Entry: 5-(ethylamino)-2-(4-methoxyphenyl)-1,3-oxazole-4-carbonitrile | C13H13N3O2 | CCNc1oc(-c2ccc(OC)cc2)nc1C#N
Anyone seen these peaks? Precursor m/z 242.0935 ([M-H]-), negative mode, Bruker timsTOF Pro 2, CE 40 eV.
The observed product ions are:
146.0245 , 100
198.0315 , 56
118.0294 , 52
198.0403 , 9
227.0689 , 6
213.0524 , 6
213.0709 , 5
